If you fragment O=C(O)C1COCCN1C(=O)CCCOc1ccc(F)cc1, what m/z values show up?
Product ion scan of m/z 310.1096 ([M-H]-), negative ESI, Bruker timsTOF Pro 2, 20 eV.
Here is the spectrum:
high, over 30%: [111.0245]
mid, 5 to 30%: [130.0506 [C5H8NO3-] 197.0617 310.1091 [C15H17FNO5-]]
Collision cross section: 172.3
